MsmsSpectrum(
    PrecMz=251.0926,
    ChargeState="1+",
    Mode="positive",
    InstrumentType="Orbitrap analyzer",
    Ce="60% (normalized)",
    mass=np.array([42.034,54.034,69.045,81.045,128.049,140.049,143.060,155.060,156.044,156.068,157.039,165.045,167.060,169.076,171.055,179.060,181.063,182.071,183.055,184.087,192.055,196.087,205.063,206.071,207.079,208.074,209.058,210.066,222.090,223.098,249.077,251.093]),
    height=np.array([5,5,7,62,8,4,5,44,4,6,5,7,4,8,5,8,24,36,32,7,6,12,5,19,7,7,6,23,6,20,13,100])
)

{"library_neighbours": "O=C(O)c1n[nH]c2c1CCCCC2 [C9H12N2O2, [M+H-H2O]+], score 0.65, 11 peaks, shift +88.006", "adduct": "[M+H]+", "candidate_formulas": "C14H10N4O (-0.5 ppm), C8H15ClF4N2 (-2.7 ppm), C9H10F4N4 (+4.7 ppm), C13H14O5 (+4.8 ppm); 8 CHNOPSFCl formulas within 5 ppm", "formula": "C14H10N4O", "fragments": "223.098 C13H11N4+; 210.066 C12H8N3O+; 206.071 C13H8N3+; 182.071 C11H8N3+; 181.063 C11H7N3+", "groups": "nitrile, pyridine, imidazole", "name": "Olprinone", "smiles": "Cc1[nH]c(=O)c(C#N)cc1-c1ccc2nccn2c1"}
